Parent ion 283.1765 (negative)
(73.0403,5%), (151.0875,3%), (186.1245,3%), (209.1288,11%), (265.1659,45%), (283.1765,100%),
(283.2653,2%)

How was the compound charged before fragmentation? [M-H]-
Formula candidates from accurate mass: C8H25ClN8O (-0.7 ppm), C13H27ClF2N2 (+2.4 ppm), C13H24N4O3 (-3.7 ppm), C11H23F3N4O (+4.9 ppm); 5 CHNOPSFCl formulas within 5 ppm
Elemental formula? C13H24N4O3
Top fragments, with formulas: 265.1659 C13H21N4O2-; 209.1288 C11H17N2O2-; 73.0403 C2H5N2O-
How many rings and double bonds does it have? 4
Any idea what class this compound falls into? Amino acids, peptides, and analogues
Any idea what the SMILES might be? CC(C)CC(NC(=O)C1CCCN1)C(=O)NCC(N)=O
What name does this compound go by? Melanostatin
Name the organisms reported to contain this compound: Streptomyces clavifer
MS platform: Orbitrap ID-X
Energy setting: NCE 20
